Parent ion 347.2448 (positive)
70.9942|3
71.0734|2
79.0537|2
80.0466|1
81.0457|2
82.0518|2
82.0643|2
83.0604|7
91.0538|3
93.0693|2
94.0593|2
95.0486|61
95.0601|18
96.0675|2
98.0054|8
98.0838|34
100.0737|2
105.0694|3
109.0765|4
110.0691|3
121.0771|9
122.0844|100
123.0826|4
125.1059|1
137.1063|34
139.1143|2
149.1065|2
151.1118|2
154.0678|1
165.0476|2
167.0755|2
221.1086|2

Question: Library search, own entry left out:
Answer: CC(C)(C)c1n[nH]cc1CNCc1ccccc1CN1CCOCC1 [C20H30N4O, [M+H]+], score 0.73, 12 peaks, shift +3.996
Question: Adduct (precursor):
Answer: [M+H]+
Question: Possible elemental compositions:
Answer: C19H30N4O2 (+1.9 ppm), C9H28F2N10O2 (+3.0 ppm), C19H38OS2 (+3.2 ppm), C14H30F4N4O (+5.6 ppm); 18 CHNOPSFCl formulas within 10 ppm
Question: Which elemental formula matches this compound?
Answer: C19H30N4O2
Question: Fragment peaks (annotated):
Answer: 137.1063 C8H13N2+; 123.0826 C8H11O+; 122.0844 C7H10N2+; 121.0771 C7H9N2+; 98.0838 C5H10N2+; 95.0601 C5H7N2+; 95.0486 C6H7O+; 83.0604 C4H7N2+
Question: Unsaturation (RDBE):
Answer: 7
Question: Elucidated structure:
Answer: Cc1ccc(C(CNCc2c[nH]nc2C(C)(C)C)N2CCOCC2)o1
Question: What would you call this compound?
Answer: [(3-tert-butyl-1H-pyrazol-4-yl)methyl][2-(5-methylfuran-2-yl)-2-(morpholin-4-yl)ethyl]amine
Question: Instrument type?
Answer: Bruker timsTOF Pro 2
Question: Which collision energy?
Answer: 60 eV
Question: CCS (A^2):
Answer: 182.7
